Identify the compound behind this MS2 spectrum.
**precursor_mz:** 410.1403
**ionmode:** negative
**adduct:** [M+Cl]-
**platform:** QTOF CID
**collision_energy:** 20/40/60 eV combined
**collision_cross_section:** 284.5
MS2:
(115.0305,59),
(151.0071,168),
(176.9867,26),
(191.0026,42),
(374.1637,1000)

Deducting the [M+Cl]- adduct from the precursor gives 410.1403 - 34.9694 = 375.1709 Da.
With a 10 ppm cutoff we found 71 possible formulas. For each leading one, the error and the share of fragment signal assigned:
C18H22FN5O3 +0.6 ppm, 100%
C19H26N3O3P -0.7 ppm, 100%
C20H26ClN3O2 -1.2 ppm, 100%
C21H21N5O2 +3.7 ppm, 100%
Explained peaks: C20H26ClN3O2 ties C21H21N5O2. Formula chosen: C20H26ClN3O2 (-1.2 ppm, RDBE 9).
Main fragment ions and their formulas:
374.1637 C20H25ClN3O2-, loss of hydrogen chloride (ClH)
191.0026 C9H4ClN2O-, loss of C11H22ClNO
151.0071 C7H4ClN2-, loss of C13H22ClNO2
115.0305 C7H3N2-, loss of C13H23Cl2NO2
Give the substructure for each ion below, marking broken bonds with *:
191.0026 *CC(=O)Nc1ccc(C#N)c(Cl)c1
151.0071 *Nc1ccc(C#N)c(Cl)c1
115.0305 *Nc1ccc(C#N)c(*)c1
Annotation: C1(OC2CCCC2)CCN(CCC(=O)Nc2ccc(C#N)c(Cl)c2)CC1, C20H26ClN3O2
